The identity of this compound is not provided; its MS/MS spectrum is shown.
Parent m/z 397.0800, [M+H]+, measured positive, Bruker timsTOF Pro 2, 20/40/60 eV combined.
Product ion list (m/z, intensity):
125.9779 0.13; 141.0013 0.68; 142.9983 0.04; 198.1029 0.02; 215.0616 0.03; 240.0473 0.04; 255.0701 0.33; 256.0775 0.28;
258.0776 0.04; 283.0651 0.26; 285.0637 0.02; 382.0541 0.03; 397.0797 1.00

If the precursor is [M+H]+, then M = 397.0800 - 1.0073 = 396.0727 Da.
Mass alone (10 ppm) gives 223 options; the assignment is C19H16N4O2S2, error +3.2 ppm, RDBE 14.
Fragment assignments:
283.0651 C14H11N4OS+, loss of C5H6OS
255.0701 C13H11N4S+, loss of C6H6O2S
141.0013 C6H5O2S+, loss of C13H12N4S
Likely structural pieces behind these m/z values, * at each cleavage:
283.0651 *C(=O)Nc1nc(-c2ccccc2)c(-c2nccn2C)s1
255.0701 *Nc1nc(-c2ccccc2)c(-c2nccn2C)s1
141.0013 *C(=O)c1sccc1OC
Everything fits COc1ccsc1C(=O)Nc1nc(-c2ccccc2)c(-c2nccn2C)s1, a C19H16N4O2S2 molecule.
